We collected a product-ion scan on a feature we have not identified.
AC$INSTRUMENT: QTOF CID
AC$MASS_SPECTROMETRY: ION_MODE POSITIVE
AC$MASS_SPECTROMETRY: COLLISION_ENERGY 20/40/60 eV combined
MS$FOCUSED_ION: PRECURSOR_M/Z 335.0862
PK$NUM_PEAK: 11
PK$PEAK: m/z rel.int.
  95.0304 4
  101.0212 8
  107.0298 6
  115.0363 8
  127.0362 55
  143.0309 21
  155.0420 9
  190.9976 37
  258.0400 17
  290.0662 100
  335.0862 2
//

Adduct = [M+H]+
Formula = C13H16F2N2O4S
Smiles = c1(F)cc(S(=O)(=O)N2CC(OC)CC2C(N)=O)c(F)cc1C
Name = (2S,4S)-1-(2,5-difluoro-4-methylbenzenesulfonyl)-4-methoxypyrrolidine-2-carboxamide
